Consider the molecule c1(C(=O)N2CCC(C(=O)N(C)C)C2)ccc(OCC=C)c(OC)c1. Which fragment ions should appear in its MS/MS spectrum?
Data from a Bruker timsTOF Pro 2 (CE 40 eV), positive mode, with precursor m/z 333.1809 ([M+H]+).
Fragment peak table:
- Abundant [over 30%]: 191.071,151.040,122.037,103.055,135.081,131.050
- Less abundant [5 to 30%]: 163.076,149.024,121.029,159.045,149.060,105.071
Collision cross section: 183.6
